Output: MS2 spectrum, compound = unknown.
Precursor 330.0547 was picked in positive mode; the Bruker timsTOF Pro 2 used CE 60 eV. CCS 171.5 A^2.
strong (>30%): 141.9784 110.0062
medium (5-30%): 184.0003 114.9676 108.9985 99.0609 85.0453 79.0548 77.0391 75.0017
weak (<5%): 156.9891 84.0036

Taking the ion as [M+H]+, the neutral mass is 330.0547 - 1.0073 = 329.0474 Da.
Formula: C13H13F2N3OS2, +1.9 ppm, RDBE 8 (one of 83 candidates at 10 ppm).
The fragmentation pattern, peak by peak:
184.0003 C6H6N3S2+, loss of C7H8F2O
99.0609 C6H8F+, loss of C7H6FN3OS2
85.0453 C5H6F+, loss of C8H8FN3OS2
77.0391 C6H5+, loss of C7H9F2N3OS2
Fragment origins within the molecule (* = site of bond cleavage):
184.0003 *Nc1nc(-c2ccsc2)ns1
Pretty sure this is O=C(CC1CCCC1(F)F)Nc1nc(-c2ccsc2)ns1 - formula checks out as C13H13F2N3OS2.
